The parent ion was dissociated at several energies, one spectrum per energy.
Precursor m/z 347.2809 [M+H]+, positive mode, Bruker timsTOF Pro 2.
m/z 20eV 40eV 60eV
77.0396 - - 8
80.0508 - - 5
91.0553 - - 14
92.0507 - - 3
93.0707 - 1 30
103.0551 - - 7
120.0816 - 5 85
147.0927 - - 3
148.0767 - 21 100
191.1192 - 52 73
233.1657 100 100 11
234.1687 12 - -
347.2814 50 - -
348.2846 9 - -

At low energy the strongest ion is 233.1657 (C14H21N2O+), but at high energy 148.0767 (C9H10NO+) outgrows it.
Give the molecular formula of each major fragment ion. 233.1657 C14H21N2O+, 191.1192 C11H15N2O+, 148.0767 C9H10NO+, 120.0816 C8H10N+, 91.0553 C7H7+
What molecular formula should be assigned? C20H34N4O
Structural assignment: CCCN(CCN1CCN(CC)CC1)C(=O)c1ccc(CC)nc1C
